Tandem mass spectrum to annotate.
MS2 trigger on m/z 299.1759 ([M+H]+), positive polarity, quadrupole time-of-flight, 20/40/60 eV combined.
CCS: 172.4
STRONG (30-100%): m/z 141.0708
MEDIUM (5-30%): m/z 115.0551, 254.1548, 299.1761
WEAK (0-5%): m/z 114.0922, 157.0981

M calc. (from [M+H]+): 299.1759 - 1.0073 = 298.1686 Da
Searched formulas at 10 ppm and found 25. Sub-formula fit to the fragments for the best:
C9H24FN6O2P +1.3 ppm, 100%
C18H22N2O2 +1.7 ppm, 100%
C8H20F2N8O2 +3.0 ppm, 100%
C10H26N4O4S +3.8 ppm, 83%
Equal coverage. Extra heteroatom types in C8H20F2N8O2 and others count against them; C18H22N2O2 stands (+1.7 ppm, RDBE 9).
Product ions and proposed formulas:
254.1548 C17H20NO+, loss of formamide (or NH3 + CO) (CH3NO)
141.0708 C11H9+, loss of C7H14N2O2
Verdict: 2-(methoxymethyl)-1-[(naphthalen-2-yl)methyl]pyrrolidine-2-carboxamide, formula C18H22N2O2, SMILES c12ccccc1cc(CN1CCCC1(COC)C(N)=O)cc2.
